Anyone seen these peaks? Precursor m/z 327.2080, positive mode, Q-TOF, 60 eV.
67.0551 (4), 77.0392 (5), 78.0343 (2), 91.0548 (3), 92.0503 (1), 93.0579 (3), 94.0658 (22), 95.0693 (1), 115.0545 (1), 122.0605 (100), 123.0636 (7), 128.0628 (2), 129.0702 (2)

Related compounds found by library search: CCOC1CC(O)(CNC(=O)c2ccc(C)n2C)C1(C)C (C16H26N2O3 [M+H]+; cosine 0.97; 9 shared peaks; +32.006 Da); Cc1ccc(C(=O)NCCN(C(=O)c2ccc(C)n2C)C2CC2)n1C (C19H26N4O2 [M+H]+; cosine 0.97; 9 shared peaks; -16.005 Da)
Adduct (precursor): [M+H]+
Formula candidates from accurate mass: C20H26N2O2 (+4.0 ppm), C12H30N4O4S (+6.0 ppm), C14H31FN2O3S (-9.9 ppm); 26 CHNOPSFCl formulas within 10 ppm
Identify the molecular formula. C20H26N2O2
Assigned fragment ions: 122.0605 C7H8NO+; 94.0658 C6H8N+; 91.0548 C7H7+; 77.0392 C6H5+; 67.0551 C5H7+
Identify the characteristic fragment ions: 91.0548 = benzyl/tropylium, 77.0392 = phenyl
Deduced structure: Cc1ccc(C(=O)N2CCCC(CO)(Cc3ccccc3)C2)n1C
